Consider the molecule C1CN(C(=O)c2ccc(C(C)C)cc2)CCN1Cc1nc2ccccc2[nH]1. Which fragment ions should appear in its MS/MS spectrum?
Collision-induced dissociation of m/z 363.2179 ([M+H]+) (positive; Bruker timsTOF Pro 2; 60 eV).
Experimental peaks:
|Ion m/z|height %|
|:---|:---|
|77.0390|2|
|91.0550|38|
|103.0549|3|
|104.0501|3|
|104.0628|4|
|117.0709|6|
|119.0863|18|
|131.0612|13|
|132.0589|7|
|147.0812|100|
